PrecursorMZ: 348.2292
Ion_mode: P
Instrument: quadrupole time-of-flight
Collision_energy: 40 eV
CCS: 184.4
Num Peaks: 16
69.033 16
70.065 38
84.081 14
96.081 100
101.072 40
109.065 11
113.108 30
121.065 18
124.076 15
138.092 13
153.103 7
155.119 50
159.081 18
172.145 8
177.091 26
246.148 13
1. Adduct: [M+H]+
2. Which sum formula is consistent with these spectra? C19H29N3O3
3. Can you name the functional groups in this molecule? amide, tertiary amine, benzene ring, piperidine
4. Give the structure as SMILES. CNC(=O)CN1CCC(NC(=O)CCCOc2cccc(C)c2)CC1
